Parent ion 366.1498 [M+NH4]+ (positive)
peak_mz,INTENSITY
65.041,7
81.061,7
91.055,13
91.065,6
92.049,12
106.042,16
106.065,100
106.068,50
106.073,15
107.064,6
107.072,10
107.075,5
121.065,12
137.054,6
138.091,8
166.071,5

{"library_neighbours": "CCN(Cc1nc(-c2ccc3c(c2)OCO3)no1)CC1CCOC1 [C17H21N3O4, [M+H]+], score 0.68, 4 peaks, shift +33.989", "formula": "C17H20N2O4S", "groups": "amide, methoxy, aniline nitrogen, sulfonamide, benzene ring", "smiles": "CNC(=O)Cc1ccc(NS(=O)(=O)c2ccc(OC)cc2C)cc1", "instrument": "Bruker timsTOF Pro 2", "collision_energy": "60 eV", "ccs": "186.6"}
